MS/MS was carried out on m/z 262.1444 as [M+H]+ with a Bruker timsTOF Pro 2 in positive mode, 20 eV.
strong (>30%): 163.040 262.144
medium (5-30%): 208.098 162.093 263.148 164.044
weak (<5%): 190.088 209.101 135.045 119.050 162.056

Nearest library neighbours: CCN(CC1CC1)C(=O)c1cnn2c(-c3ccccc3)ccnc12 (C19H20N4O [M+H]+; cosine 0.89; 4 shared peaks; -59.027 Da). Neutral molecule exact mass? 261.1365. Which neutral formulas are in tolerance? C15H19NO3 (+2.4 ppm), C9H20N5O2P (+6.4 ppm), C13H16FN5 (-7.1 ppm); 9 CHNOPSFCl formulas within 10 ppm. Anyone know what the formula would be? C15H19NO3. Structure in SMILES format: C1CC1CN(CC)C(=O)c1cccc(CC(=O)O)c1. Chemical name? 2-{3-[(cyclopropylmethyl)(ethyl)carbamoyl]phenyl}acetic acid.
